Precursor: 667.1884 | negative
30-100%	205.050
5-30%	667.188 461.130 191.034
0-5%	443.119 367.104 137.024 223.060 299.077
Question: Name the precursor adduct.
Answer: [M-H]-
Question: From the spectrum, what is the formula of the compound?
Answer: C30H36O17
Question: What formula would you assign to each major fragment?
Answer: 461.130 C19H25O13-; 443.119 C19H23O12-; 367.104 C17H19O9-; 205.050 C11H9O4-; 191.034 C10H7O4-; 137.024 C7H5O3-
Question: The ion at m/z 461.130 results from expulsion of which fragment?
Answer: C11H10O4
Question: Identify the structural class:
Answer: Cinnamic acids and derivatives
Question: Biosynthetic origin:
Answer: Shikimates and Phenylpropanoids; Phenylpropanoids (C6-C3); Cinnamic acids and derivatives
Question: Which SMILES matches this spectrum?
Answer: COc1cc(C=CC(=O)OC2C(O)C(CO)OC2(CO)OC2OC(COC(=O)c3ccc(O)cc3)C(O)C(O)C2O)cc(OC)c1O
Question: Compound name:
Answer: Tenuifoliside B
Question: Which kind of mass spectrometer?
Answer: Orbitrap ID-X
Question: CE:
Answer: NCE 20%
